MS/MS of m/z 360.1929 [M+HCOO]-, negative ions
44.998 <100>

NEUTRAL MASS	315.1947
FORMULA	C18H25N3O2
GROUPS	lactam, urea, benzene ring, piperazine
SMILES	Cc1cccc(C)c1CCNC(=O)N1CCN(C2CC2)C(=O)C1
INSTRUMENT	Orbitrap ID-X
COLLISION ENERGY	NCE 60
